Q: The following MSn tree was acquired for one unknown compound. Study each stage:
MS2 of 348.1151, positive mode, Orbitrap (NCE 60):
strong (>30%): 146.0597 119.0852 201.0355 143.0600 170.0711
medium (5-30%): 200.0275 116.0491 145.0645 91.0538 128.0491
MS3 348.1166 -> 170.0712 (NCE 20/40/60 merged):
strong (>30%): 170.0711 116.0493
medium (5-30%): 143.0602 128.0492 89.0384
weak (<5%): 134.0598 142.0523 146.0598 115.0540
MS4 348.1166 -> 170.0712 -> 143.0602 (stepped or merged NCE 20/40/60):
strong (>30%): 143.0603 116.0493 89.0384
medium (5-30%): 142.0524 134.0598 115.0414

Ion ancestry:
C20H18N3OS+ -(C10H10OS)-> C10H8N3+ -(CHN)-> C9H7N2+
Precursor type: [M+H]+. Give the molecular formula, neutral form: C20H17N3OS. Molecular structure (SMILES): S(CC(=O)c1ccc(C)c(C)c1)c1nnc2ccc3ccccc3n12.
